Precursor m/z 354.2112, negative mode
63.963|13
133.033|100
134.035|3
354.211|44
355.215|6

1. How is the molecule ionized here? [M-H]-
2. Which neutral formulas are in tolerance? C19H33NO3S (+1.0 ppm), C16H31F2NO5 (+4.1 ppm), C15H32F2N3O2P (-4.3 ppm), C17H30FN5S (-6.0 ppm), C15H29N7OS (+8.6 ppm); 28 CHNOPSFCl formulas within 10 ppm
3. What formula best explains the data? C19H33NO3S
4. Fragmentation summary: 133.033 C5H9O2S-, 63.963 O2S-
5. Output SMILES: O=C(NCC1(C2CCCCC2)CCCCC1)C1CCCCS1(=O)=O
6. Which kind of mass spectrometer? Bruker timsTOF Pro 2
7. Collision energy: 20/40/60 eV combined
8. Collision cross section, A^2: 188.4
